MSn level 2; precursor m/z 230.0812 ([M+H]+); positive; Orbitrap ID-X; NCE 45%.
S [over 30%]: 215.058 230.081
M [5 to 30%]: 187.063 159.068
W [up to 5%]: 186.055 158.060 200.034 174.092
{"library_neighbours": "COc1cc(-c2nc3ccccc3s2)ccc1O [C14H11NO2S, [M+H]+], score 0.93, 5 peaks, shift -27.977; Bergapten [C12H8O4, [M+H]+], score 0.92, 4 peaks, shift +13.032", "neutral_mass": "229.0739", "candidate_formulas": "C13H11NO3 (+0.1 ppm), C5H13ClFN5O2 (-1.1 ppm), C6H11N7OS (-2.9 ppm), C6H17ClN3O2P (-3.4 ppm), C8H14F3NOS (-3.9 ppm); 10 CHNOPSFCl formulas within 5 ppm", "formula": "C13H11NO3", "fragments": "215.058 C12H9NO3+; 187.063 C11H9NO2+; 186.055 C11H8NO2+", "class": "Organoheterocyclic compounds > Quinolines and derivatives", "smiles": "COc1ccc2c(OC)c3ccoc3nc2c1", "name": "Evolitrine"}
